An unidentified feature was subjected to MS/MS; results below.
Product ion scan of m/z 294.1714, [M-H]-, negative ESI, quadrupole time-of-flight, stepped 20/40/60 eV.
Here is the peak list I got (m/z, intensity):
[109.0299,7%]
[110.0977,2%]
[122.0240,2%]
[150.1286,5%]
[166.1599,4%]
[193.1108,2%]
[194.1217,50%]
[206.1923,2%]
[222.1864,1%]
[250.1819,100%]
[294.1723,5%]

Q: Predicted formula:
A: C16H25NO4
Q: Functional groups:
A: carboxylic acid; amide; furan
Q: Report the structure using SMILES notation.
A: C(C)(C)CN(CC(C)(C)C)C(=O)c1cc(C)c(C(=O)O)o1
Q: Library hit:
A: 5-[(2,2-dimethylpropyl)(2-methylpropyl)carbamoyl]-3-methylfuran-2-carboxylic acid
